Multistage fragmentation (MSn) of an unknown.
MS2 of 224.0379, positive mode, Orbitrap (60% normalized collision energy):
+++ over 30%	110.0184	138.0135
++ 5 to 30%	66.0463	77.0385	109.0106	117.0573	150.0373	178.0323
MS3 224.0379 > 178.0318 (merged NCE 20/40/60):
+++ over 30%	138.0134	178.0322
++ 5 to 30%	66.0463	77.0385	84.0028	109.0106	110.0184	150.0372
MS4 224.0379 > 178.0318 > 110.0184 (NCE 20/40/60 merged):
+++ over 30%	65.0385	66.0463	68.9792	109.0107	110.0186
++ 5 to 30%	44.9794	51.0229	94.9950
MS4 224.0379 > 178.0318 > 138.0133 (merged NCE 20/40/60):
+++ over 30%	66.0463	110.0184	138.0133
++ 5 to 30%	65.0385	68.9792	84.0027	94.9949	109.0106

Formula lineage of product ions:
C10H10NO3S+ -(CH2O2)-> C9H8NOS+ -(C2H2N)-> C7H6OS+
1. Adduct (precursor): [M+H]+
2. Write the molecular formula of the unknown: C10H9NO3S
3. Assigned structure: Cc1sc(CC(=O)O)nc1-c1ccco1
